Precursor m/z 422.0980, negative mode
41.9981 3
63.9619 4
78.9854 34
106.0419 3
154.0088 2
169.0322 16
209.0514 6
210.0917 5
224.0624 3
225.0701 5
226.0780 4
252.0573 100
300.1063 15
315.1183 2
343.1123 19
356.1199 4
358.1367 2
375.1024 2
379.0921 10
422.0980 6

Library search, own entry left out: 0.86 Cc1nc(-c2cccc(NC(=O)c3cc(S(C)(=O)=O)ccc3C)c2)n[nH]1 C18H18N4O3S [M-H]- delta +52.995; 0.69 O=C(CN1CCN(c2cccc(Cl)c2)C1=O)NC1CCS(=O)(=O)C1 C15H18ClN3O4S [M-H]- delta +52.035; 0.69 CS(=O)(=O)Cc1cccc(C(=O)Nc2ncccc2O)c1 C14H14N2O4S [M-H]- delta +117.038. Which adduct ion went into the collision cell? [M-H]-. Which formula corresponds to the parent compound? C22H18FN3O3S. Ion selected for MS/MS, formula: C22H17FN3O3S-. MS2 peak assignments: 343.1123 C21H14FN3O-; 169.0322 C8H9O2S-; 78.9854 CH3O2S-. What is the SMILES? Cc1ccc(S(C)(=O)=O)cc1C(=O)Nc1ccc(-c2nc3c(F)cccc3[nH]2)cc1. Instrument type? Orbitrap ID-X. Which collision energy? NCE 45%.
